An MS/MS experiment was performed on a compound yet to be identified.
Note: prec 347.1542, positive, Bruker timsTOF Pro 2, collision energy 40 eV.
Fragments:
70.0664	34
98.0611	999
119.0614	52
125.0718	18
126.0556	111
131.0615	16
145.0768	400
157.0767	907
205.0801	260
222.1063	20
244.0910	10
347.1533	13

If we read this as [M+H]+, the neutral should be 347.1542 - 1.0073 = 346.1469 Da.
Of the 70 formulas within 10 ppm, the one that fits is C17H22N4O2S (+1.7 ppm, RDBE 9).
Consistent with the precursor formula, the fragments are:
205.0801 C11H13N2S+, loss of C6H10N2O2
157.0767 C10H9N2+, loss of C7H14N2O2S
145.0768 C9H9N2+, loss of C8H14N2O2S
126.0556 C6H8NO2+, loss of C11H15N3S
98.0611 C5H8NO+, loss of C12H15N3OS
Compound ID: N-[1-(1H-1,3-benzodiazol-2-yl)-3-(methylsulfanyl)propyl]-2-(2-oxopyrrolidin-1-yl)acetamide; molecular formula C17H22N4O2S; SMILES CSCCC(NC(=O)CN1CCCC1=O)c1nc2ccccc2[nH]1
